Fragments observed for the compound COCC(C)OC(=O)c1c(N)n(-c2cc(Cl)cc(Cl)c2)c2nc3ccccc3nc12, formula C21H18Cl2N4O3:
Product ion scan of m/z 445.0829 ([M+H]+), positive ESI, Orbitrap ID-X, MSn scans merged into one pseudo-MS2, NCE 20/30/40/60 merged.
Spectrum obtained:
intense (over 30%) | 355.014 [C17H9Cl2N4O+]	373.025 [C17H11Cl2N4O2+]	445.083 [C21H19Cl2N4O3+]
moderate (5 to 30%) | 156.055	257.082 [C16H9N4+]	291.043 [C16H8ClN4+]	292.051
faint (up to 5%) | 320.046
